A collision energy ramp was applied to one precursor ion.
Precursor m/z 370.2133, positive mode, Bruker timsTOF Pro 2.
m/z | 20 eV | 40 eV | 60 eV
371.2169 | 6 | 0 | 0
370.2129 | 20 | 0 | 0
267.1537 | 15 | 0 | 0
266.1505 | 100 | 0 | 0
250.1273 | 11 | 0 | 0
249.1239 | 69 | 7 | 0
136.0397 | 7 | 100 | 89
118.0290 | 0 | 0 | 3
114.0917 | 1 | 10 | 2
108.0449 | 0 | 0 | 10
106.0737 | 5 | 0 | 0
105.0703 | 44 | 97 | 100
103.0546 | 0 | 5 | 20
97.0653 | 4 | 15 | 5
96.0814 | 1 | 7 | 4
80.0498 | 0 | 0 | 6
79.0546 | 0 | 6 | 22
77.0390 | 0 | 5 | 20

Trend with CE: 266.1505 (C13H20N3O3+) dominant early, 105.0703 (C8H9+) dominant late.
Q: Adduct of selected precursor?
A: [M+H]+
Q: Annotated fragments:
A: 266.1505 C13H20N3O3+; 249.1239 C13H17N2O3+; 136.0397 C7H6NO2+; 105.0703 C8H9+; 103.0546 C8H7+; 97.0653 C6H9O+; 79.0546 C6H7+; 77.0390 C6H5+
Q: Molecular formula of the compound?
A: C21H27N3O3
Q: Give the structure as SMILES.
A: Cc1cc(=O)[nH]cc1C(=O)NCC1(NC(C)c2ccccc2)CCOCC1
